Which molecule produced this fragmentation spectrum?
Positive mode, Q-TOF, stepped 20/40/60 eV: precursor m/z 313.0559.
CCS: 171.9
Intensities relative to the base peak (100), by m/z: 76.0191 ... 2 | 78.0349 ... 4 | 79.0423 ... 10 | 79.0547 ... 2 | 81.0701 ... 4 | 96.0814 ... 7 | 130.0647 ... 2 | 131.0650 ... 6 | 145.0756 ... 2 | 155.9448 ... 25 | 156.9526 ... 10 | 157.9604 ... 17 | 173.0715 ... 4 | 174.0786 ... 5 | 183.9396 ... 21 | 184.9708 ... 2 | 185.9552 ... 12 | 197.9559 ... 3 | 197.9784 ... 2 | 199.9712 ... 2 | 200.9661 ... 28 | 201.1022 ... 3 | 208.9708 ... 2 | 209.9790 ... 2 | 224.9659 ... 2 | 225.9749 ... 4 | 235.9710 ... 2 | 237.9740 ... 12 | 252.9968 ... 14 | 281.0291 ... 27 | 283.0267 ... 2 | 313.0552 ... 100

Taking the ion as [M+H]+, the neutral mass is 313.0559 - 1.0073 = 312.0486 Da.
The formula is C13H17BrN2O2 (+4.1 ppm, RDBE 6).
Going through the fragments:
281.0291 C12H14BrN2O+, loss of methanol (CH4O)
252.9968 C10H10BrN2O+, loss of C3H8O
237.9740 C9H7BrN2O+, loss of C4H11O
200.9661 C6H6BrN2O+, loss of C7H12O
185.9552 C6H5BrNO+, loss of C7H13NO
183.9396 C6H3BrNO+, loss of C7H15NO
157.9604 C5H5BrN+, loss of C8H13NO2
156.9526 C5H4BrN+, loss of C8H14NO2
155.9448 C5H3BrN+, loss of C8H15NO2
Likely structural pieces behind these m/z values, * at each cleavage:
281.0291 *C1(C(C)NC(=O)c2cncc(Br)c2)CCC1
200.9661 *NC(=O)c1cncc(Br)c1
185.9552 *C(=O)c1cncc(Br)c1
183.9396 *C(=O)c1cncc(Br)c1
Record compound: 5-bromo-N-[1-(1-methoxycyclobutyl)ethyl]pyridine-3-carboxamide [C13H17BrN2O2] COC1(C(C)NC(=O)c2cncc(Br)c2)CCC1
